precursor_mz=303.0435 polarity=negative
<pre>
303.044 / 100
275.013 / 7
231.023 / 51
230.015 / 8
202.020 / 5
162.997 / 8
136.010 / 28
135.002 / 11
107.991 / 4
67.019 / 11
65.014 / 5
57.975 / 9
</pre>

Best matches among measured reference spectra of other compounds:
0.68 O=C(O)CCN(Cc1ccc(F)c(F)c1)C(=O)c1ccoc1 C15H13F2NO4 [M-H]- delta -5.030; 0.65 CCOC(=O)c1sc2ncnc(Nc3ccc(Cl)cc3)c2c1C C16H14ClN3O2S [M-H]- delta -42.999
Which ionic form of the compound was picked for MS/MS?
[M-H]-
Neutral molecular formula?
C14H12N2O4S
Q: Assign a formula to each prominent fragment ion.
231.023 C11H7N2O2S-; 230.015 C11H6N2O2S-; 136.010 C6H4N2S-; 135.002 C6H3N2S-; 67.019 C4H3O-
Structure, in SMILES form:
c1(C(=O)Nc2sc(C(=O)OCC)c(C)c2C#N)ccco1
Title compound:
ethyl 4-cyano-5-(2-furoylamino)-3-methylthiophene-2-carboxylate
Which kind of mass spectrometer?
Orbitrap ID-X, MSn scans merged into one pseudo-MS2
Energy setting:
merged NCE 20/40/45/60
